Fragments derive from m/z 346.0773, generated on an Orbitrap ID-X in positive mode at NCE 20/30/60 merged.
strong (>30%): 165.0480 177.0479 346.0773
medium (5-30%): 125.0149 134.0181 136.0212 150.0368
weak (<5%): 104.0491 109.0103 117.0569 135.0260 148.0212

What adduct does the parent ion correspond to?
[M+H]+
Ion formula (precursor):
C17H17ClN3OS+
The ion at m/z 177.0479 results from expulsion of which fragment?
C8H8ClNO
Diagnostic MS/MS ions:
125.0149 = chlorobenzyl
Which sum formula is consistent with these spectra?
C17H16ClN3OS
Substructures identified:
amide, benzene ring, thiophene, pyrazole, aryl chloride
Structure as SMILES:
Cn1nc(-c2cccs2)cc1CNC(=O)Cc1ccccc1Cl
